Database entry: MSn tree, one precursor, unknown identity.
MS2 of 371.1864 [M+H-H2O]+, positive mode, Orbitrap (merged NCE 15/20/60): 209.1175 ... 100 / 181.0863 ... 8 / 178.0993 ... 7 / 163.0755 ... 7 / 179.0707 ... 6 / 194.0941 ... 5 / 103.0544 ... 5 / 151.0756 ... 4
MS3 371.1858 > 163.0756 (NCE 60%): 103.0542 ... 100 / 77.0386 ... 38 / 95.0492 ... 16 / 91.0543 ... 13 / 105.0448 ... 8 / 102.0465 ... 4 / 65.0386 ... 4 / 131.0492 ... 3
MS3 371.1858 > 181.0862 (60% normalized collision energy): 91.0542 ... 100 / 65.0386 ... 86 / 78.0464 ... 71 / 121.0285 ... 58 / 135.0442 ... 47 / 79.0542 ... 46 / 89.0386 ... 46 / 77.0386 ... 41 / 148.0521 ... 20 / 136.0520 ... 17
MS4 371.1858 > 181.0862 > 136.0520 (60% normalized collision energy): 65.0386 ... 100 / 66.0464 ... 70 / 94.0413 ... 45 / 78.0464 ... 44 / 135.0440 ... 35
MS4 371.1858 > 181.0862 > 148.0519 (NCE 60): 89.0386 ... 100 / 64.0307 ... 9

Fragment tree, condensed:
C22H27O5+ -(C12H16O3)-> C10H11O2+
C22H27O5+ -(C12H14O2)-> C10H13O3+ -(C2H5O)-> C8H8O2+
C22H27O5+ -(C12H14O2)-> C10H13O3+ -(CH5O)-> C9H8O2+
- Formula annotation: C22H28O6
- Chemical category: Phenylpropanoids and polyketides / Cinnamyl alcohols
- Best-matching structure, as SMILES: O(C)c1cc(CC(C)Oc2ccc(C=CCO)cc2OC)cc(OC)c1OC
